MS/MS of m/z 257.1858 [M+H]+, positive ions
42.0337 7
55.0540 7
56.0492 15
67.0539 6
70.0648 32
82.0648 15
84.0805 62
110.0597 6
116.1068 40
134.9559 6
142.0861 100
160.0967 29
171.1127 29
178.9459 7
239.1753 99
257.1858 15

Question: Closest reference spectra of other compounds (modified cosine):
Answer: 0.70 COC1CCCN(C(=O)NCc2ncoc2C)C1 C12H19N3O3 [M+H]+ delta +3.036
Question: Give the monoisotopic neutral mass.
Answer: 256.1787
Question: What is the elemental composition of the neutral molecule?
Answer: C13H24N2O3
Question: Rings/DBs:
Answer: 3
Question: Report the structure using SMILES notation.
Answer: COC1CCCN(C(=O)NCCC2(O)CCC2)C1
Question: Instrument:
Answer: Orbitrap ID-X
Question: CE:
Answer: merged NCE 20/30/60
